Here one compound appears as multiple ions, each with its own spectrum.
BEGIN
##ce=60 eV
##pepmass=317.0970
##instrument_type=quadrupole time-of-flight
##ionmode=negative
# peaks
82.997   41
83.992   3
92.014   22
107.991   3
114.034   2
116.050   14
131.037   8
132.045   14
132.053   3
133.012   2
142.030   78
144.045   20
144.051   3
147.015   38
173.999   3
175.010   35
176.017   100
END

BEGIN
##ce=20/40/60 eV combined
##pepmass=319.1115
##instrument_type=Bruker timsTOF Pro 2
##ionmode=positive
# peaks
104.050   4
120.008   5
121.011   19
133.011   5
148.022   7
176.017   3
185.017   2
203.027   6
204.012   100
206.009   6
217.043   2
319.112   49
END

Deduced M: 318.1043 from 317.0970 as [M-H]-; 318.1042 from 319.1115 as [M+H]+.
Question: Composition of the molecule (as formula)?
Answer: C16H18N2O3S
Question: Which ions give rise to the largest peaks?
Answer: from the [M+H]+ precursor, 204.012 C10H6NO2S+, 203.027 C10H7N2OS+, 148.022 C8H6NS+, 120.008 C6H2NO2+
Question: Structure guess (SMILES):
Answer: O=C(NCC1CCCOC1)c1ccc(-c2cccs2)[nH]c1=O
